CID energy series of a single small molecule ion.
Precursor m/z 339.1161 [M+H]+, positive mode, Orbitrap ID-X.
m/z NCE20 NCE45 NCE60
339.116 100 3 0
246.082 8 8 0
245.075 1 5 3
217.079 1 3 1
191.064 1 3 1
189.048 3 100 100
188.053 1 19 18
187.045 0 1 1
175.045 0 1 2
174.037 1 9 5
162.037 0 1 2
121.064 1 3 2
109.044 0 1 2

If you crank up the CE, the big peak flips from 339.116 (C19H19N2O2S+) to 189.048 (C10H9N2S+).
Give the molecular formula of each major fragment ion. 189.048 C10H9N2S+
So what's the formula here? C19H18N2O2S
What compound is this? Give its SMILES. CC(Oc1ccccc1)C(=O)NCc1cncc(-c2cccs2)c1
